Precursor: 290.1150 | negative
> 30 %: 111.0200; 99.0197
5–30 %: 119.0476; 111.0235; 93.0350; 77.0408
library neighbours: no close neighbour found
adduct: [M-H]-
formula: C14H17N3O4
groups: amide, imide, urea, furan
name: 3-(2,5-dioxoimidazolidin-4-yl)-N-(4,5,6,7-tetrahydro-1-benzofuran-4-yl)propanamide
smiles: O=C(CCC1NC(=O)NC1=O)NC1CCCc2occc21
instrument: Bruker timsTOF Pro 2
collision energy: 60 eV
ccs: 169.8
